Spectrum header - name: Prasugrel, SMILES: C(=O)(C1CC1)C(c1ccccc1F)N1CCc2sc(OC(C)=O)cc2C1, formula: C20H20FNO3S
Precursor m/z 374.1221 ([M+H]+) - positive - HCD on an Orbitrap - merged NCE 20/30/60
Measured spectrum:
109.044	199
129.069	48
135.060	88
147.060	32
149.040	124
149.076	511
177.071	322
206.098	999
332.112	81
374.123	112
